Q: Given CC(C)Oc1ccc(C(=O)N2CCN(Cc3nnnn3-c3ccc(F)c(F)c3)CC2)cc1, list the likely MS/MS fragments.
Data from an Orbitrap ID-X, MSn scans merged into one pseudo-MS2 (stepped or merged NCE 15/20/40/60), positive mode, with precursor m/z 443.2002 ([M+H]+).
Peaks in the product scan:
65.038 47 C5H5+
93.033 4 C6H5O+
111.044 12
121.028 100 C7H5O2+
121.039 17
163.075 65 C10H11O2+
261.160 43 C15H21N2O2+
443.197 3
